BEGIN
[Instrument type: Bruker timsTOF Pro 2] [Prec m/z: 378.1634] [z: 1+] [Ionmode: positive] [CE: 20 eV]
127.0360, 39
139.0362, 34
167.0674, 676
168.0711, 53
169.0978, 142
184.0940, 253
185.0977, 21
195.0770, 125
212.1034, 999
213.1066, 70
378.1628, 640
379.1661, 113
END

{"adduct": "[M+H]+", "neutral_mass": "377.1551", "formula": "C19H21F2N3O3", "smiles": "O=C(NCC1(c2ccc(F)cc2F)CC1)Nc1cc(C2CCOCC2)on1"}
